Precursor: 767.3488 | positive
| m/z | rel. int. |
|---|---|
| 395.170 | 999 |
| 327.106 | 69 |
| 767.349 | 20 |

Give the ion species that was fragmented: [2M+Na]+
Which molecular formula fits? C19H24N4O4
Substructure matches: amide, methoxy, pyridine, pyrrolidine
Predicted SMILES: COC1CC(c2nnc(C)o2)N(C(=O)c2ccc(OC3CCCC3)nc2)C1
Which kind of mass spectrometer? Bruker timsTOF Pro 2
Collision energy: 20/40/60 eV combined
CCS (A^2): 286.1
